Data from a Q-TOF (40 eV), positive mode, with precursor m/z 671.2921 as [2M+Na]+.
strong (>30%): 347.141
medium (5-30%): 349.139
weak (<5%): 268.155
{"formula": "C16H24N2O3S"}
